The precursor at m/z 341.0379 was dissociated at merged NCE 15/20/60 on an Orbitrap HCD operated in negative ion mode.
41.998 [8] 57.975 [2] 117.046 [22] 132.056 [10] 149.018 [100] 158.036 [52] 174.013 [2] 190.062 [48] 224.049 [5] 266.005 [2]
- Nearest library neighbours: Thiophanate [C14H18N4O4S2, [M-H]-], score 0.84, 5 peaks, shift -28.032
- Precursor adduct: [M-H]-
- Chemical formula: C12H14N4O4S2
- Parent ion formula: C12H13N4O4S2-
- Proposed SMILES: COC(=O)N=C(S)Nc1ccccc1NC(S)=NC(=O)OC
